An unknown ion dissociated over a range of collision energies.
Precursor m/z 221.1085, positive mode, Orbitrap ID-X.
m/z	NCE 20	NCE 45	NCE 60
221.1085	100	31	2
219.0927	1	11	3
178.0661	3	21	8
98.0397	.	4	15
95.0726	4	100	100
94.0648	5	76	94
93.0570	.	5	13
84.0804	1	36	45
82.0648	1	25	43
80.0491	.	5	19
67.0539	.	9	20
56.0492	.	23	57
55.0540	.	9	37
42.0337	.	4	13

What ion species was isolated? [M+H]+. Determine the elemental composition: C12H13FN2O. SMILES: Fc1ccc2c(C3CCNCC3)noc2c1.
